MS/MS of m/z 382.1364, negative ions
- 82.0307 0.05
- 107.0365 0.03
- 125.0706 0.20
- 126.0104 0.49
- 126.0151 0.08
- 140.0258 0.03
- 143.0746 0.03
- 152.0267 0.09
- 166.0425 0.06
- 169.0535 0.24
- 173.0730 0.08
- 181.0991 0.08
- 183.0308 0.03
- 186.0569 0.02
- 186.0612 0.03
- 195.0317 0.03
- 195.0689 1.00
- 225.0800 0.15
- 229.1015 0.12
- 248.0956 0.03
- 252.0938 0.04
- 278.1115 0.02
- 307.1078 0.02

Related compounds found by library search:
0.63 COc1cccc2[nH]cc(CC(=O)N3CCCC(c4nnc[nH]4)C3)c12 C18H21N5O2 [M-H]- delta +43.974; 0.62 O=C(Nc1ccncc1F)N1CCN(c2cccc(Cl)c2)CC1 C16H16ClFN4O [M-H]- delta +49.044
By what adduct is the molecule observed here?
[M-H]-
Which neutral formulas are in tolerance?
C11H25F4N5OS2 (0.0 ppm), C18H26ClN3O2S (+0.7 ppm), C15H21N5O7 (-1.1 ppm), C11H26ClN9S2 (-1.1 ppm), C15H25Cl2F2N5 (-4.8 ppm); 102 CHNOPSFCl formulas within 10 ppm
Chemical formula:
C18H26ClN3O2S
Write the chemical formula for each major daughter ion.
195.0689 C10H12ClN2-; 169.0535 C8H10ClN2-; 126.0104 C6H5ClN-
Compound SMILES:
CCC(=O)NC(CCSC)C(=O)N1CCN(c2cccc(Cl)c2)CC1
Name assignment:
N-{1-[4-(3-chlorophenyl)piperazin-1-yl]-4-(methylsulfanyl)-1-oxobutan-2-yl}propanamide
Instrument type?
Bruker timsTOF Pro 2
CE:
40 eV
Collision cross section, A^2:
197.5
